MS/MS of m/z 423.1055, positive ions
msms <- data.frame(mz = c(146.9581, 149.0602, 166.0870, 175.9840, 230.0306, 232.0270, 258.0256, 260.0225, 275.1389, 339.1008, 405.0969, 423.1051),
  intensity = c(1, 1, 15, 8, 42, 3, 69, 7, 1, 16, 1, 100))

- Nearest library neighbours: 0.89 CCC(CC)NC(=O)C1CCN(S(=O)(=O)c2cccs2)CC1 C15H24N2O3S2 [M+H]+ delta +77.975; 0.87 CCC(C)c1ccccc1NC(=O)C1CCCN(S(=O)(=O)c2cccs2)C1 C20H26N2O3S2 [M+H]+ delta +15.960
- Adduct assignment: [M+H]+
- Formula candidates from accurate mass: C13H24FO12P (-1.7 ppm), C19H22N2O5S2 (+2.9 ppm), C14H28FO7PS2 (-3.8 ppm), C10H24Cl2N8O4S (-8.5 ppm), C22H16ClFN4O2 (+8.6 ppm); 257 CHNOPSFCl formulas within 10 ppm
- Formula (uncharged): C19H22N2O5S2
- Peak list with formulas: 339.1008 C15H19N2O5S+; 258.0256 C10H12NO3S2+; 230.0306 C9H12NO2S2+; 175.9840 C5H6NO2S2+; 166.0870 C9H12NO2+
- Proposed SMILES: c12ccccc1OCC(CNC(=O)C1CCN(S(=O)(=O)c3cccs3)CC1)O2
- MS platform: Bruker timsTOF Pro 2
- Which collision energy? 20 eV
- CCS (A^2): 188.4
